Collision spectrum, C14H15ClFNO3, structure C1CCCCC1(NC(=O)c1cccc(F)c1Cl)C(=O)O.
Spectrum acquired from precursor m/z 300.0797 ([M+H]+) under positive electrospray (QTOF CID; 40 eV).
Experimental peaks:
- STRONG (over 30%): 156.986
- MEDIUM (5 to 30%): 128.991
CCS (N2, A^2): 159.1
